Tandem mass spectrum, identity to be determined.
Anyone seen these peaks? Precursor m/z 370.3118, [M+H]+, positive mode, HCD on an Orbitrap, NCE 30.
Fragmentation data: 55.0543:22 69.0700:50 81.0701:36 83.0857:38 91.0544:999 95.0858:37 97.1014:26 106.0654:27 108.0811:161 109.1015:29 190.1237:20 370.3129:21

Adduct [M+H]+ -> M = 370.3118 - 1.0073 = 369.3045 Da
Q: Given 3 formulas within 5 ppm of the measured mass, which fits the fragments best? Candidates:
C22H40FNO2 +0.6 ppm, 28%
C25H39NO +3.7 ppm, 99%
C15H37F2N7O +4.8 ppm, 0%
C25H39NO explains the most fragment signal, so it is taken as the formula (+3.7 ppm, 7 rings plus double bonds).
Product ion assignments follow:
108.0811 C7H10N+, loss of C18H30O
95.0858 C7H11+, loss of C18H29NO
91.0544 C7H7+, loss of C18H33NO; benzyl/tropylium
83.0857 C6H11+, loss of C19H29NO
81.0701 C6H9+, loss of C19H31NO
69.0700 C5H9+, loss of C20H31NO
Substructure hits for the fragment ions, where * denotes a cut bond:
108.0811 *NCc1ccccc1
95.0858 *C=CCCCCC
91.0544 *Cc1ccccc1
69.0700 *CCCCC
Predicted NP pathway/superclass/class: Fatty acids; Fatty amides; N-acyl amines
The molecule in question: N-Benzyl Linoleamide (C25H39NO), SMILES CCCCCC=CCC=CCCCCCCCC(=O)NCc1ccccc1.
